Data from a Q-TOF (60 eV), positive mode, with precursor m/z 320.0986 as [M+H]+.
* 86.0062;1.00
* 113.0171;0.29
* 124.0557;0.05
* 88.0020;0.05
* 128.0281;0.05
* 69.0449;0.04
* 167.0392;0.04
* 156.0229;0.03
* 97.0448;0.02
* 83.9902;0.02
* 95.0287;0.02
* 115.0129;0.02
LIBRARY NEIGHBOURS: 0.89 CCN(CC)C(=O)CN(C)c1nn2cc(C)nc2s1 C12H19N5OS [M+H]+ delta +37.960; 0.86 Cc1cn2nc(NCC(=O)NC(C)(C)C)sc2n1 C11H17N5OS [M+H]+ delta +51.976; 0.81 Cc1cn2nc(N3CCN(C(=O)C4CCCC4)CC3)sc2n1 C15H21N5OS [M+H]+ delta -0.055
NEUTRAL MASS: 319.0903
FORMULA: C14H14FN5OS
PRECURSOR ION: C14H15FN5OS+
GROUPS: amide, benzene ring, imidazole, aryl fluoride
SMILES: Cc1cn2nc(N(C)CC(=O)Nc3cccc(F)c3)sc2n1
